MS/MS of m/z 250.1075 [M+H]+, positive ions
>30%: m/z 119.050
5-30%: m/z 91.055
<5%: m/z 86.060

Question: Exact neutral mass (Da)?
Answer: 249.1001
Question: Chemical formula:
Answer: C13H15NO4
Question: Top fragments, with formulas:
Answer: 119.050 C8H7O+; 91.055 C7H7+
Question: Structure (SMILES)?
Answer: Cc1cccc(C(=O)N2CCOCC2C(=O)O)c1
Question: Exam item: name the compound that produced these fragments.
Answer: 4-(3-methylbenzoyl)morpholine-3-carboxylic acid
Question: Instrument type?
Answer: Bruker timsTOF Pro 2
Question: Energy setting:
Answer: 20 eV
Question: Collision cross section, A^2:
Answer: 154.5
